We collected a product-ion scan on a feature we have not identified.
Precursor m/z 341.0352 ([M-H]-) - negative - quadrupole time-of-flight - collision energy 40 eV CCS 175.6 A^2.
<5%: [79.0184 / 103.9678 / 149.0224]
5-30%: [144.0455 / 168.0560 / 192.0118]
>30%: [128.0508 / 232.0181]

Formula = C15H10N4O4S
Smiles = O=S(=O)(Nc1nnc(-c2ccco2)o1)c1cccc2ncccc12
